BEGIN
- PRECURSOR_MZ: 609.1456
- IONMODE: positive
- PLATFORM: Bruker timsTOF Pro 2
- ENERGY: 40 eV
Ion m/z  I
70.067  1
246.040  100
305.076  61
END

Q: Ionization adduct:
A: [2M+H]+
Q: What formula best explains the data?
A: C12H14F2N2O3S
Q: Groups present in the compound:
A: amide; sulfonamide; benzene ring; pyrrolidine; aryl fluoride
Q: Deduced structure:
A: CNC(=O)C1CCCN1S(=O)(=O)c1cccc(F)c1F
